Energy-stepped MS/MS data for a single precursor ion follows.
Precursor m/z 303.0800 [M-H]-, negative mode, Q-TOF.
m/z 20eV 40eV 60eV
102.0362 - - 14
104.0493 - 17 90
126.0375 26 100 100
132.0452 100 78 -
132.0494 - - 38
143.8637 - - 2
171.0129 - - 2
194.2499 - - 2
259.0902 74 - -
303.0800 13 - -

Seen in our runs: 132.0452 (C8H6NO-) tops the low-energy scan, 126.0375 (C6H8NS-) tops the high-energy scan.
Q: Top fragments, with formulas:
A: 259.0902 C14H15N2OS-, 132.0452 C8H6NO-, 126.0375 C6H8NS-, 104.0493 C7H6N-, 102.0362 C7H4N-
Q: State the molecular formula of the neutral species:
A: C15H16N2O3S
Q: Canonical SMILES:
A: CC(C)c1ncc(C(=O)Nc2ccc(CC(=O)O)cc2)s1
Q: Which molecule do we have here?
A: 2-{4-[2-(propan-2-yl)-1,3-thiazole-5-amido]phenyl}acetic acid
